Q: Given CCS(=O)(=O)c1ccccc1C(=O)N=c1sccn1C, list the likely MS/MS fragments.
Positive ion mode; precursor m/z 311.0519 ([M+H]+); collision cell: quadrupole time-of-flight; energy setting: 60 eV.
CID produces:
76.0321 285 C6H4+
85.0116 82
92.0266 58
93.0334 34
94.9960 28 C5H3S+
97.0116 266 C5H5S+
104.0265 999 C7H4O+
113.0063 211 C5H5OS+
120.0216 105
121.0292 150
122.9908 48 C6H3OS+
125.0062 47 C6H5OS+
141.0011 90 C6H5O2S+
151.9935 225 C7H4O2S+
168.9964 676 C7H5O3S+
Collision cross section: 162.0
